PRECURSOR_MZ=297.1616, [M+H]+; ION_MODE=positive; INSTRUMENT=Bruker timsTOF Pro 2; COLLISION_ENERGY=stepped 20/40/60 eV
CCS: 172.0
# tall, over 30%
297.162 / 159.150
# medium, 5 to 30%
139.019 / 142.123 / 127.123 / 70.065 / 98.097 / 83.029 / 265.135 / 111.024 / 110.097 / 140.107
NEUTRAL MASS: 296.1536
PRECURSOR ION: C15H22FN2O3+
FRAGMENTS: 159.150 C8H19N2O+, 142.123 C8H16NO+, 139.019 C7H4FO2+
FORMULA: C15H21FN2O3
RDBE: 6
GROUPS: amide; phenol; methoxy; tertiary amine; benzene ring; pyrrolidine; aryl fluoride
SMILES: C1CC(CNC(=O)c2cc(F)ccc2O)CN1CCOC
